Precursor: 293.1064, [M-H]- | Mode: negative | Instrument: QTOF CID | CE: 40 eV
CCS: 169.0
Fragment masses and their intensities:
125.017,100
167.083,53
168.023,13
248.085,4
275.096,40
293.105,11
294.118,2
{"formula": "C15H19ClN2O2", "groups": "amide, benzene ring, aryl chloride", "smiles": "Cc1cc(Cl)ccc1C(=O)NC1(C(N)=O)CCCCC1"}
